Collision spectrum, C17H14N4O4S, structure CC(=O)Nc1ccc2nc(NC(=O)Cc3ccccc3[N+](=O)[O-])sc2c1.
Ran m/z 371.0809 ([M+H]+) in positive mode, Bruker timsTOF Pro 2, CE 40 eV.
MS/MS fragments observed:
  m_z:78.0467; RelativeIntensity:9
  m_z:92.0500; RelativeIntensity:3
  m_z:136.0398; RelativeIntensity:20
  m_z:164.0291; RelativeIntensity:3
  m_z:165.0358; RelativeIntensity:9
  m_z:166.0438; RelativeIntensity:13
  m_z:167.0280; RelativeIntensity:6
  m_z:207.0466; RelativeIntensity:2
  m_z:208.0545; RelativeIntensity:100
  m_z:210.0514; RelativeIntensity:6
